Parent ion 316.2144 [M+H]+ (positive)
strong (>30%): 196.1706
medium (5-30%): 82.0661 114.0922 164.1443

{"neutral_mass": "315.2059", "formula": "C17H25N5O", "rdbe": "8", "groups": "methoxy, tertiary amine, pyrrolidine", "smiles": "COC1CC(c2nnc3cnccn23)N(CCC2CCCC2)C1", "instrument": "Bruker timsTOF Pro 2", "collision_energy": "stepped 20/40/60 eV", "ccs": "180.0"}
